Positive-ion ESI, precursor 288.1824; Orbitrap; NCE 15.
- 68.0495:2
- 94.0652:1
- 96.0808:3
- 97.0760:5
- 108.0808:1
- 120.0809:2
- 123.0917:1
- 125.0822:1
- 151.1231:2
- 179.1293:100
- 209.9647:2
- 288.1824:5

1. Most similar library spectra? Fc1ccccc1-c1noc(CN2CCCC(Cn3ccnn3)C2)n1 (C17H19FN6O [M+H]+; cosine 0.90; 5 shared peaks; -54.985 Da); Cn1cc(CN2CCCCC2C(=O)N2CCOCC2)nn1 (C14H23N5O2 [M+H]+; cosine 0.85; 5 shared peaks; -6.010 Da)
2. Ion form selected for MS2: [M+H]+
3. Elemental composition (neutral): C15H21N5O
4. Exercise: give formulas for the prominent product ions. 179.1293 C9H15N4+, 96.0808 C6H10N+
5. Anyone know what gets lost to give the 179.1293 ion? C6H7NO
6. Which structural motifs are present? tertiary amine; pyridine; piperidine
7. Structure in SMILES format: Cc1cccnc1OC1CCN(Cc2cn(C)nn2)CC1
